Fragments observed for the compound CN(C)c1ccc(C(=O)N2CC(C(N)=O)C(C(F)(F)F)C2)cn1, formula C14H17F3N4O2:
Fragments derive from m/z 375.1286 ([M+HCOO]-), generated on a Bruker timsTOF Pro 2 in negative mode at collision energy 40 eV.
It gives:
strong (>30%): 164.0833 [C8H10N3O-] 269.1039 [C14H13N4O2-] 92.0145 [C5H2NO-]
medium (5-30%): 226.1000 112.0202 [C5H3FNO-] 241.1112 184.0638
weak (<5%): 122.0246 [C6H4NO2-] 211.0754 132.0263 [C5H4F2NO-] 183.0560 210.0920 121.0417 225.1160 254.0840 214.0974 [C12H12N3O-]
